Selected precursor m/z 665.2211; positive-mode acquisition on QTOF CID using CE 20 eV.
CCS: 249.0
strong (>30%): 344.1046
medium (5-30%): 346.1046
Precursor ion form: [2M+Na]+. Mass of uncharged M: 321.1147. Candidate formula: C15H19N3O3S. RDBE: 8.
